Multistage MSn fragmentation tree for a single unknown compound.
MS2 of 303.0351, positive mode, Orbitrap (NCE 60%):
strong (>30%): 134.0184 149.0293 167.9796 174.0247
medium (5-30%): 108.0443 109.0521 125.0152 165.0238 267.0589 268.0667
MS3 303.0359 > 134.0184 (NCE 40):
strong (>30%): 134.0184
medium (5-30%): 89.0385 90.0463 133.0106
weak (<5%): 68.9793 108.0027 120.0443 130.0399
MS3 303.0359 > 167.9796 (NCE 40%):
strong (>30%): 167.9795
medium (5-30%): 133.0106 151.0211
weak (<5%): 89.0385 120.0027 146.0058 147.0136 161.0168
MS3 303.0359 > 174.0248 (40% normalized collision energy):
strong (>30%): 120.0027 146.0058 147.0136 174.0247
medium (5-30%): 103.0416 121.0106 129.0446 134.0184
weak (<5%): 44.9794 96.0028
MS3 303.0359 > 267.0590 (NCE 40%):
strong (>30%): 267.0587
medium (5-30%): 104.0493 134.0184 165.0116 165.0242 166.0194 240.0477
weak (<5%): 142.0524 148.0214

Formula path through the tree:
C15H12ClN2OS+ -(C6H6ClO)-> C9H6N2S+
C15H12ClN2OS+ -(ClH)-> C15H11N2OS+
- Note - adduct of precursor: [M+H]+
- State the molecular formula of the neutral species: C15H11ClN2OS
- Which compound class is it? Aniline and substituted anilines
- Chemical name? SKI II
- Which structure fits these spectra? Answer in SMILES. c1cc(Cl)ccc1-c1csc(Nc2ccc(O)cc2)n1
